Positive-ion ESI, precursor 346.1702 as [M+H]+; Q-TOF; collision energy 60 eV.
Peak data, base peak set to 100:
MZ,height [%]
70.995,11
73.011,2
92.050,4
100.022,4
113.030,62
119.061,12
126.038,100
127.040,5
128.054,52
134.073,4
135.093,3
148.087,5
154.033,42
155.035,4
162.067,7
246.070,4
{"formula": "C17H23N5OS", "groups": "amide, tertiary amine, aniline nitrogen, pyridine, piperazine, thiazole", "smiles": "CN1CCN(c2ccc(NC(=O)c3sc(CC)nc3C)nc2)CC1"}
